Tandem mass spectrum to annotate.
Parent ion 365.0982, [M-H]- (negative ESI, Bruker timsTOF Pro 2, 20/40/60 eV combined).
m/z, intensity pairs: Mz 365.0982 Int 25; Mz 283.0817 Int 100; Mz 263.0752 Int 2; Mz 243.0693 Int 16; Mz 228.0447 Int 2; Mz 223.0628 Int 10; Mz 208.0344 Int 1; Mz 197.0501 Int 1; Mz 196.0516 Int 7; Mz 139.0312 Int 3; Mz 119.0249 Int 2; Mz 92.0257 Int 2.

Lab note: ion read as [M-H]-, so M = 365.0982 + 1.0073 = 366.1055 Da.
Candidate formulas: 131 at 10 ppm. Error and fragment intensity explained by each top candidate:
C10H19FN8O2S2 -0.5 ppm, 99%
C10H19N6O7P +0.5 ppm, 99%
C15H13F3N6O2 +0.7 ppm, 100%
C13H18N8OS2 +2.7 ppm, 99%
C15H21F2O6P +3.0 ppm, 99%
Result: C15H13F3N6O2 explains the most MS/MS signal at +0.7 ppm, RDBE 11.
Fragment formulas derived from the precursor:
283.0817 C12H10F3N4O-, loss of C3H2N2O
243.0693 C12H8FN4O-, loss of C3H4F2N2O
196.0516 C11H6N3O-, loss of C4H6F3N3O
Fragment-to-structure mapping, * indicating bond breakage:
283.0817 *N1CCC(c2nc(-c3ccccn3)no2)(C(F)(F)F)C1
So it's FC(F)(F)C1(c2nc(-c3ccccn3)no2)CCN(Cc2cnon2)C1, which fits C15H13F3N6O2.
Note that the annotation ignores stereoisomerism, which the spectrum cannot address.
